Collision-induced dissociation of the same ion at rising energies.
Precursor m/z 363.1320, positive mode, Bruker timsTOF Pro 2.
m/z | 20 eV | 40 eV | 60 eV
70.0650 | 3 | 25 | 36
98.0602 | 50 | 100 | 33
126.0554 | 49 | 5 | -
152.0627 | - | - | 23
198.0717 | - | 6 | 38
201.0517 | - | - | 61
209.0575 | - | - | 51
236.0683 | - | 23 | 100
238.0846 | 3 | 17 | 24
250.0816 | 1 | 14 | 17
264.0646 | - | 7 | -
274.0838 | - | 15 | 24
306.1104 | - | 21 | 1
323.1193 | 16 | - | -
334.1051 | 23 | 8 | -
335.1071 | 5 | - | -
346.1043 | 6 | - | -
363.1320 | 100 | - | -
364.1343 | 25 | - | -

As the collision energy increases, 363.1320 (C19H18F3N2O2+) gives way to 236.0683 (C13H9F3N+) as the dominant ion.
Q: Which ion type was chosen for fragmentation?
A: [M+H]+
Q: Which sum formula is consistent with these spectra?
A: C19H17F3N2O2
Q: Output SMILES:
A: O=C1CCC(C(=O)Nc2ccc(-c3ccccc3)c(C(F)(F)F)c2)CN1
